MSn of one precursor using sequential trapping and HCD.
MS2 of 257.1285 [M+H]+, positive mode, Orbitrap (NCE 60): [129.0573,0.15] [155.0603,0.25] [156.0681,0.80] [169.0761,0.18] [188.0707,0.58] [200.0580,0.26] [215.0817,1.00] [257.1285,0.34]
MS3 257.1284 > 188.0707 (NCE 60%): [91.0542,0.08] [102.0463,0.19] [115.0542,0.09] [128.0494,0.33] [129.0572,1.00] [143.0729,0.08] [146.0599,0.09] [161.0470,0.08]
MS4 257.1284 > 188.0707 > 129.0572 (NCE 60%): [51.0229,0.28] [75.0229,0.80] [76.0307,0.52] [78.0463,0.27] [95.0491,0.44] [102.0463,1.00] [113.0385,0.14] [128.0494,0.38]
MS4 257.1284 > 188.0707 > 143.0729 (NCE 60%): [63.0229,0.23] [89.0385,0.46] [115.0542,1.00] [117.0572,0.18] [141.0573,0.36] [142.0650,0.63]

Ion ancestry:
C15H17N2O2+ -(C4H7N)-> C11H10NO2+ -(C2H3O2)-> C9H7N+
C15H17N2O2+ -(C4H7N)-> C11H10NO2+ -(CHO2)-> C10H9N+
Question: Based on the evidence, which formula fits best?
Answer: C15H16N2O2
Question: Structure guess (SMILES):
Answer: COC(=O)c1ccc2nccc(N3CCCC3)c2c1
